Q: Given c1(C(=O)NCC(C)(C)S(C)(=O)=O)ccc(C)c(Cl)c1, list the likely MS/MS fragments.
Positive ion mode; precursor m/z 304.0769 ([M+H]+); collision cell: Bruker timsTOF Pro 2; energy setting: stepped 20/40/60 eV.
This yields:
mz = 89.0398,90.0479,99.0007,125.0162,153.0110,224.0848,304.0784
RA = 11.2,2.8,6.0,53.3,100.0,18.0,9.2
assignment = C7H5+,C7H6+,-,C7H6Cl+,C8H6ClO+,C12H15ClNO+,C13H19ClNO3S+
